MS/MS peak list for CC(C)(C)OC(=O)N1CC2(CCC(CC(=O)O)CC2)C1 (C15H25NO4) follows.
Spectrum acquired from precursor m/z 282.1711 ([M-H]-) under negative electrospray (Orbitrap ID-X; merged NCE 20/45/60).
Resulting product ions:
intense, >30%: [182.1176 [C10H16NO2-], 282.1710]
moderate, 5-30%: [226.1077 [C11H16NO4-]]
faint, <5%: [57.0340 [C3H5O-], 153.0910 [C9H13O2-], 180.1018 [C10H14NO2-]]
